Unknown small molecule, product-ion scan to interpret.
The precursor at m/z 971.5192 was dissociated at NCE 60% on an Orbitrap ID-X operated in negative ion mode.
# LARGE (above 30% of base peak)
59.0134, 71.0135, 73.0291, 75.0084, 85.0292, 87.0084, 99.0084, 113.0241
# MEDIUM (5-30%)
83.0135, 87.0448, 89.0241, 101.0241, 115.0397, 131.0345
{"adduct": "[M+HCOO]-", "formula": "C48H78O17", "groups": "carboxylic acid, alcohol, glycoside", "smiles": "CC1OC(OC2C(OC3C(OC4CCC5(C)C(CCC6(C)C5CC=C5C7CC(C)(C)CC(O)C7(C)CCC56C)C4(C)C)OC(C(=O)O)C(O)C3O)OC(CO)C(O)C2O)C(O)C(O)C1O", "reported_from": "Pueraria montana, Abrus precatorius"}
